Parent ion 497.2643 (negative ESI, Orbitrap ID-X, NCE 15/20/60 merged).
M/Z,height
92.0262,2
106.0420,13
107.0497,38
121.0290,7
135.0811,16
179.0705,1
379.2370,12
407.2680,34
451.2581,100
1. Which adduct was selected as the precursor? [M+HCOO]-
2. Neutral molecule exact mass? 452.2675
3. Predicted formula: C27H36N2O4
4. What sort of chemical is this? Organoheterocyclic compounds > Piperidines > Phenylpiperidines
5. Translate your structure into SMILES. CCOc1cc(CC(=O)NC(CC(C)C)c2ccccc2N2CCCCC2)ccc1C(=O)O
6. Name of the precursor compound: Repaglinide
7. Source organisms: Salvia regla
